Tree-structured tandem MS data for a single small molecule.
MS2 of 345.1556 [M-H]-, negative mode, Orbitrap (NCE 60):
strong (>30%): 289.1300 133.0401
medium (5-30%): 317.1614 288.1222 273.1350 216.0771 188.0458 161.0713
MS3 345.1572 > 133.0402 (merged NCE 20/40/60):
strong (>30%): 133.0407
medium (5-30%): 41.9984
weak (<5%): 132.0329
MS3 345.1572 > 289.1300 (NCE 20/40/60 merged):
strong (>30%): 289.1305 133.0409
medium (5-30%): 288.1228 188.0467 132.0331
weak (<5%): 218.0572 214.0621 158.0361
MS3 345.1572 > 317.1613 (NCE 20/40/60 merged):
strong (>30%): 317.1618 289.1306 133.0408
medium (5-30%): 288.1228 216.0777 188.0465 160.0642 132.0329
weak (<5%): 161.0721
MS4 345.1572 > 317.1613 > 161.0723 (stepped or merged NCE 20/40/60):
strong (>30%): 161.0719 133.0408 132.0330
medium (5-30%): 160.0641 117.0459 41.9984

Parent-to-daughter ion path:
C17H21N4O4- -(C10H16N2O3)-> C7H5N2O-
C17H21N4O4- -(C3H4O)-> C14H17N4O3-
C17H21N4O4- -(CO)-> C16H21N4O3- -(C7H12N2O2)-> C9H9N2O-
{"formula": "C17H22N4O4", "smiles": "C(=O)(NCC1CN(C)CCO1)c1ccc2c(c1)[nH]c(=O)c(=O)n2CC"}
